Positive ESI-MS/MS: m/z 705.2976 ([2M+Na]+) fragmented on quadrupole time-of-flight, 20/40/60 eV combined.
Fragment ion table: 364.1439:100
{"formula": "C19H20FN3O2"}
